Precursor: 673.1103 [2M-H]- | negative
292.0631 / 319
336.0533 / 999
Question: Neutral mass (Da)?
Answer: 337.0596
Question: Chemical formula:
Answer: C13H14F3NO4S
Question: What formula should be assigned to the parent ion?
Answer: C26H27F6N2O8S2-
Question: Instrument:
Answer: Bruker timsTOF Pro 2
Question: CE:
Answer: 20 eV
Question: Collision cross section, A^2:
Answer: 231.2
